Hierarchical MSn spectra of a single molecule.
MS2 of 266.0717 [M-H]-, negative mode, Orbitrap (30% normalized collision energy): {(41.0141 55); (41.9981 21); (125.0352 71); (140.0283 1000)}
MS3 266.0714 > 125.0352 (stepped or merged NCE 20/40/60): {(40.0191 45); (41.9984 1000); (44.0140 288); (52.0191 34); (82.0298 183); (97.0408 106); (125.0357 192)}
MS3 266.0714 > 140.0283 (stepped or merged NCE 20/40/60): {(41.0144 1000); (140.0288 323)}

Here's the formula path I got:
C10H12N5O2S- -(C5H7N3S)-> C5H5N2O2-
C10H12N5O2S- -(C5H6N2O2)-> C5H6N3S-
formula	C10H13N5O2S
smiles	O=C(Nc1nc(C2CC2)ns1)NC1CCNC1=O
